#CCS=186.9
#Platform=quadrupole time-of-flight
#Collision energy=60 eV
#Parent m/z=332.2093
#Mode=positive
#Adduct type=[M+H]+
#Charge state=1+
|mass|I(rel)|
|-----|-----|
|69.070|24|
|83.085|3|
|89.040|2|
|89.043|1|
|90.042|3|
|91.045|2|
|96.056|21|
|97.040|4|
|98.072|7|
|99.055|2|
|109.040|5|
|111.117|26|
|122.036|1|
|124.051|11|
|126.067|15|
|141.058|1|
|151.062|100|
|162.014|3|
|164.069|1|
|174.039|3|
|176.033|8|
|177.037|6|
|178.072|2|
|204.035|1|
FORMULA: C17H25N5O2
SMILES: CC1CC(C)CC(C(=O)N(C)Cc2nnc3c(=O)n(C)ccn23)C1
